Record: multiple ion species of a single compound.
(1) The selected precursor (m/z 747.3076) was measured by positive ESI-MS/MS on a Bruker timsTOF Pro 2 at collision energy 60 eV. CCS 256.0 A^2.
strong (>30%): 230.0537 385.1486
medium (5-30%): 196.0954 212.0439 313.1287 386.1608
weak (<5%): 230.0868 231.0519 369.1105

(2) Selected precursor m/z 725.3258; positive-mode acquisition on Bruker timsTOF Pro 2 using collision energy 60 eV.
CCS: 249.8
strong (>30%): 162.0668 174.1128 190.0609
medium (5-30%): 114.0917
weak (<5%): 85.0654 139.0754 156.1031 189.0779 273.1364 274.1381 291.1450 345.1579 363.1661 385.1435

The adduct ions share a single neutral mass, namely 362.1592 from 747.3076 as [2M+Na]+, 362.1593 from 725.3258 as [2M+H]+.
{"formula": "C17H22N4O5", "fragments": "from the [2M+Na]+ precursor, 385.1486 C17H22N4NaO5+, 212.0439 C9H7N3NaO2+, 196.0954 C8H15NNaO3+", "smiles": "Cc1[nH]c2ccnn2c(=O)c1CC(=O)N(CCC(=O)O)CC1CCCO1", "name": "3-(2-{5-methyl-7-oxo-4H,7H-pyrazolo[1,5-a]pyrimidin-6-yl}-N-[(oxolan-2-yl)methyl]acetamido)propanoic acid"}
